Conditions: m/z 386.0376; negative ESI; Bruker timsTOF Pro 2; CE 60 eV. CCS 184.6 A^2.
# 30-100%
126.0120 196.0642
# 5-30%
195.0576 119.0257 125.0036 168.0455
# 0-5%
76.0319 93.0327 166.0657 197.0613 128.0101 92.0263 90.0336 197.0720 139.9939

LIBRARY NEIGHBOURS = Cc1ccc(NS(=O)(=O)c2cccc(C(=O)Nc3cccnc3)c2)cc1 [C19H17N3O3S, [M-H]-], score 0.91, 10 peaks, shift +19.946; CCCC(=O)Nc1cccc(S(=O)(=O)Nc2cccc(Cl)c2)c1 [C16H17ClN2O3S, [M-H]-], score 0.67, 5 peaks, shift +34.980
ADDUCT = [M-H]-
FORMULA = C18H14ClN3O3S
SMILES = O=C(Nc1cccnc1)c1cccc(S(=O)(=O)Nc2cccc(Cl)c2)c1
